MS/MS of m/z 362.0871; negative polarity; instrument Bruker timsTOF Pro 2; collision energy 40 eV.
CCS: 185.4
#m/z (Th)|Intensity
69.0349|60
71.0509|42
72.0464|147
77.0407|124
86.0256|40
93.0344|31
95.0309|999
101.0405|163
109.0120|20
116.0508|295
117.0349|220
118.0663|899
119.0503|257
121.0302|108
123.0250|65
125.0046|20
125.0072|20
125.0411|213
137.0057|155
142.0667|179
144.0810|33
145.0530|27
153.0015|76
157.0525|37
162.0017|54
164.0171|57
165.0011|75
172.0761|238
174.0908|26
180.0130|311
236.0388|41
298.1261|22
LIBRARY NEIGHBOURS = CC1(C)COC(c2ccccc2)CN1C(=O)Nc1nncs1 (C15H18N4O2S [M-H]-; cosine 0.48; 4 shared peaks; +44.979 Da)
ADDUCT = [M-H]-
FORMULA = C18H18FNO4S
NAME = N-(1,1-dioxo-2,3-dihydro-1lambda6-benzothiophen-3-yl)-2-[(4-fluorophenyl)methoxy]propanamide
SMILES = CC(OCc1ccc(F)cc1)C(=O)NC1CS(=O)(=O)c2ccccc21
